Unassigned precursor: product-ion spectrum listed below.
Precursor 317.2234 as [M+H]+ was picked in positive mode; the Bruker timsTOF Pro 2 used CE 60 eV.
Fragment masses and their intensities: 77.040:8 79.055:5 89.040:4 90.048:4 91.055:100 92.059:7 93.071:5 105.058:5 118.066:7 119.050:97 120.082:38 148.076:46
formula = C19H28N2O2
smiles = CNC(=O)c1cccc(CN2CCC3(CCC(O)CC3)CC2)c1
